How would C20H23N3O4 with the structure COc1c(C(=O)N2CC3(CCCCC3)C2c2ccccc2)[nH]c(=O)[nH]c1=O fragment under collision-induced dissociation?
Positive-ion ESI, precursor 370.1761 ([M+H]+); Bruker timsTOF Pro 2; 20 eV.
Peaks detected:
> 30 %: [198.0516, 169.0250]
5–30 %: [370.1771, 186.0516, 185.1331]
≤ 5 %: [117.0705]
CCS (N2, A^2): 190.6
